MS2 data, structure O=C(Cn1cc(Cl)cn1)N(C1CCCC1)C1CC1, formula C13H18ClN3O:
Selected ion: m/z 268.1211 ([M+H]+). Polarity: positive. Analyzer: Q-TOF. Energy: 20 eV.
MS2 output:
| Peak m/z | Abundance | ion |
| :-: | :-: | :-: |
| 200.0590 | 100 | C8H11ClN3O+ |
| 115.0061 | 38 | C4H4ClN2+ |
| 268.1223 | 23 | C13H19ClN3O+ |
| 182.0486 | 19 | C8H9ClN3+ |
| 143.0010 | 2 | C5H4ClN2O+ |
CCS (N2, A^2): 162.8
